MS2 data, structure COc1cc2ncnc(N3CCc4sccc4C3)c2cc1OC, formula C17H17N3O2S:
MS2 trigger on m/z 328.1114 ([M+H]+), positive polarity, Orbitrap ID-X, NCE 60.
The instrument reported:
mz	I(rel)	annotation
123.026	3	C7H7S+
157.063	2	C9H7N3+
174.066	11	C9H8N3O+
187.074	3	C10H9N3O+
202.061	17	C10H8N3O2+
203.069	21	C10H9N3O2+
218.092	100	C11H12N3O2+
